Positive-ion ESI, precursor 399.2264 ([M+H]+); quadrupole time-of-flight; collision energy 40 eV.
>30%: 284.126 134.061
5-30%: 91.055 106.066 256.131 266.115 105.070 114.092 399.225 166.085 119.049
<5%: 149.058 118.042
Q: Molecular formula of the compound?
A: C21H29F3N2O2
Q: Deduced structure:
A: CC1CN(Cc2ccc(C(=O)NC3CCCCC3C(F)(F)F)cc2)CC(C)O1
